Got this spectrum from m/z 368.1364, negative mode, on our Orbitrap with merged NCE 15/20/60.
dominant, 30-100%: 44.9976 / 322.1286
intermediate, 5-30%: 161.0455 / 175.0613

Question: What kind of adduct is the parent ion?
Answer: [M+HCOO]-
Question: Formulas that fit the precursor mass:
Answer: C17H17N5O2 (-0.1 ppm), C14H26FNO2S2 (-2.2 ppm), C12H17F4N5O (+3.9 ppm); 17 CHNOPSFCl formulas within 5 ppm
Question: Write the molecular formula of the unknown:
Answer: C17H17N5O2
Question: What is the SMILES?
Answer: O=C(Cn1cnc2nc3n(c2c1=O)CCC3)NCc1ccccc1
Question: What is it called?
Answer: N-benzyl-2-(4-oxo-4,6,7,8-tetrahydro-3H-pyrrolo[2,1-f]purin-3-yl)acetamide
